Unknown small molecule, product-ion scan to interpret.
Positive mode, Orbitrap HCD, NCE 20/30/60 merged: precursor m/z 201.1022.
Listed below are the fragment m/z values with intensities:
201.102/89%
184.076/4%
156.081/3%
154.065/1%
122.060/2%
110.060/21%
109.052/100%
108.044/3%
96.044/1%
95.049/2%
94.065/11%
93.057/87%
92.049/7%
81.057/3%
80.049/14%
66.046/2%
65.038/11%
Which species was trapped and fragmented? [M+H]+. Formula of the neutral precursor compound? C12H12N2O. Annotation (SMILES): c1(NCc2ccccn2)ccccc1O.
